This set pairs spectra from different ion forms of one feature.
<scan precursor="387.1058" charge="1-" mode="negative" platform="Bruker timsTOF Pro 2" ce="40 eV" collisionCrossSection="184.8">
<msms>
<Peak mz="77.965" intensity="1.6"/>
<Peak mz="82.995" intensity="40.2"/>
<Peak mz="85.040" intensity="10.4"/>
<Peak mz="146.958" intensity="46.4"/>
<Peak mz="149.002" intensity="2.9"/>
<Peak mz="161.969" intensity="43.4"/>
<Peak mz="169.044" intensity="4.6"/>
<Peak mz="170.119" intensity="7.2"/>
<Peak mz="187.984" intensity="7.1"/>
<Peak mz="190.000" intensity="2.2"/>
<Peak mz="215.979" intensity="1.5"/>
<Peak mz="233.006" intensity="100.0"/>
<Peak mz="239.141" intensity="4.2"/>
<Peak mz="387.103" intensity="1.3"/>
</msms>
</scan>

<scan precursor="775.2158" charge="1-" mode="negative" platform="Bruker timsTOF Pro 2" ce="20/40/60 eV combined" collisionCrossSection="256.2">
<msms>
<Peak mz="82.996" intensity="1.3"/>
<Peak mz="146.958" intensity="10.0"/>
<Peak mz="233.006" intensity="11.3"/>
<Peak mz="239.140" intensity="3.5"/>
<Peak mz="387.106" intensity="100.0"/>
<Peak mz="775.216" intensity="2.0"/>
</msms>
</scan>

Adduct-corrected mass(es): 388.1131 from 387.1058 as [M-H]-, 388.1115 from 775.2158 as [2M-H]-.
Which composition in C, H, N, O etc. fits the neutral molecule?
C16H24N2O5S2
Which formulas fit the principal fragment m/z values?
from the [M-H]- precursor, 233.006 C7H9N2O3S2-; 161.969 C4H4NO2S2-; 146.958 C4H3O2S2-; 85.040 C3H5N2O-; 82.995 C4H3S-
SMILES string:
CC(NS(=O)(=O)c1cccs1)C(=O)NC1CCCCCCC1C(=O)O
